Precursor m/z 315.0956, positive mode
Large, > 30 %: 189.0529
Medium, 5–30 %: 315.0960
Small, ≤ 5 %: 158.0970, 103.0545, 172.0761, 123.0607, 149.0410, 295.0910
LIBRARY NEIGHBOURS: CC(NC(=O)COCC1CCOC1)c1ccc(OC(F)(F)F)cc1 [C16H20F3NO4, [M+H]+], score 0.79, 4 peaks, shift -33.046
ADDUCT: [M+H]+
FORMULA: C14H13F3N2O3
GROUPS: amide, benzene ring, trifluoromethyl
SMILES: C(CNC(=O)c1cc(C)no1)c1ccc(OC(F)(F)F)cc1
INSTRUMENT: Bruker timsTOF Pro 2
COLLISION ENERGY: 20 eV
CCS: 166.5
